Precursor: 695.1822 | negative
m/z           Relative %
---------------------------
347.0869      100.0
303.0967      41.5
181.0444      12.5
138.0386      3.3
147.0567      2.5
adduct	[2M-H]-
formula	C17H17FN2O3S
smiles	c1(F)cccc(CCN2C(=O)CCC(C(=O)O)C2c2cscn2)c1
instrument	Bruker timsTOF Pro 2
collision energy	stepped 20/40/60 eV
ccs	254.5
